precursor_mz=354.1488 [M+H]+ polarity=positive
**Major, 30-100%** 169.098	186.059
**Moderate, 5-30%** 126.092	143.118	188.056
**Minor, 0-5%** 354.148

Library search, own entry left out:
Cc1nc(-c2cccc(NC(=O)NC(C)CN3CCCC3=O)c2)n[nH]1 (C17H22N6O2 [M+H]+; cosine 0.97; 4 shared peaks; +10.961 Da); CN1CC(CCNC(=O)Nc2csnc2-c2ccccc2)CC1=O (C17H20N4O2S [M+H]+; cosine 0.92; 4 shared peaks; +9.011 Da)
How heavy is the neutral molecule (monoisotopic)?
353.1409
What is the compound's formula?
C16H23N3O4S
What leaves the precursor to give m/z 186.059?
C8H12N2O2
What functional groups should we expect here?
lactam; sulfone; urea; benzene ring
Please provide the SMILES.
O=C(NCCCN1CCCC1=O)NCCS(=O)(=O)c1ccccc1
Instrument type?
Bruker timsTOF Pro 2
CE:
20 eV
CCS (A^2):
180.5
